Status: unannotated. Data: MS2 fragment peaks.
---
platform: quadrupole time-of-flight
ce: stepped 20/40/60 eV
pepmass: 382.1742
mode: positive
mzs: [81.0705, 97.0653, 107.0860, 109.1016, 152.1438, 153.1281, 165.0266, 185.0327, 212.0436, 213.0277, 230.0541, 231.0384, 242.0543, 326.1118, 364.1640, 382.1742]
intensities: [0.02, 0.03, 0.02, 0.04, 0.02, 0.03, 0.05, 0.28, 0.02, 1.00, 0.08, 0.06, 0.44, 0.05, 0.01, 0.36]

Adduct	[M+H]+
Formula	C19H22F3N3O2
Smiles	CC(C)C1N(C(=O)c2cccn3cc(C(F)(F)F)nc23)CC12CCOCC2
